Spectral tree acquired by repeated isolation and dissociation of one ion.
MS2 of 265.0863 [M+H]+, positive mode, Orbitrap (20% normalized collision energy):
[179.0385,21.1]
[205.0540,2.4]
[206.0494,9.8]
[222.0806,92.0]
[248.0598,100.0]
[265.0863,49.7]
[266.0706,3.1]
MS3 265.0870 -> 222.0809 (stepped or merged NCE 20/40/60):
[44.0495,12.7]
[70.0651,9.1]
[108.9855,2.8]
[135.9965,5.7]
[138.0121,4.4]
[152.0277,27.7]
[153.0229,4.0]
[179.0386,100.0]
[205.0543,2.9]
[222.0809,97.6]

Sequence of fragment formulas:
C10H13N6OS+ -(CHNO)-> C9H12N5S+
Question: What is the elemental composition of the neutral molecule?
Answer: C10H12N6OS
Question: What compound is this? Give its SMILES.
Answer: NC(=O)N1CCN(c2ncnc3scnc23)CC1
